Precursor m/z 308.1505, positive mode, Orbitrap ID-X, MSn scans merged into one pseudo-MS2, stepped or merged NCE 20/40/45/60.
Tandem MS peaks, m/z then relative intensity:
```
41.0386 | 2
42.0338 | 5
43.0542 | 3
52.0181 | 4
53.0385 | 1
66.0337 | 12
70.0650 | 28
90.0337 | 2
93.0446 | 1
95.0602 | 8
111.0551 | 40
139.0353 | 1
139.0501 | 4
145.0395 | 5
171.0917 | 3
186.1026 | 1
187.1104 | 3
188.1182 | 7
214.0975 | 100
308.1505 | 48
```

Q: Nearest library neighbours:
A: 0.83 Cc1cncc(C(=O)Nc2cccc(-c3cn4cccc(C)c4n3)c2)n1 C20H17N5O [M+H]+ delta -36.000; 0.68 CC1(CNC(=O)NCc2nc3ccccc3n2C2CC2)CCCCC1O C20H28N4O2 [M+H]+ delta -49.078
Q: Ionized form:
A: [M+H]+
Q: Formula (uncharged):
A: C17H17N5O
Q: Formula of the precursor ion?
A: C17H18N5O+
Q: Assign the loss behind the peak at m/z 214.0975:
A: C5H6N2
Q: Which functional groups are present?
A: amide, benzene ring, imidazole
Q: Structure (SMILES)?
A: c1(C(=O)Nc2cccc(-c3nc(C)c(C)[nH]3)c2)cnc(C)cn1
